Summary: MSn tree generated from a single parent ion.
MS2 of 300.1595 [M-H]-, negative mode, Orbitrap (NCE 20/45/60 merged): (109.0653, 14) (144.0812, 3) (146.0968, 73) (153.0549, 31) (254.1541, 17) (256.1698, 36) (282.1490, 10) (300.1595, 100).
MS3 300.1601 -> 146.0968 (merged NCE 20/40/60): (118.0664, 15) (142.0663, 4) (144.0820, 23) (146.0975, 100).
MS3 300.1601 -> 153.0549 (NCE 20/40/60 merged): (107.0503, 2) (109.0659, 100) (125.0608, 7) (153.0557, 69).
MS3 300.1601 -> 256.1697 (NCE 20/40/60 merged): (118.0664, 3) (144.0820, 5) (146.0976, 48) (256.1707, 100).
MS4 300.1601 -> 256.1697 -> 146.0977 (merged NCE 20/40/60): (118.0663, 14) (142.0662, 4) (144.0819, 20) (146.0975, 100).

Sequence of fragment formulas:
C18H22NO3- -(C8H10O3)-> C10H12N-
C18H22NO3- -(C10H13N)-> C8H9O3-
C18H22NO3- -(CO2)-> C17H22NO- -(C7H10O)-> C10H12N-
FORMULA	C18H23NO3
SMILES	C1CCCc2cc(NC(=O)C3CCCCC3C(=O)O)ccc21
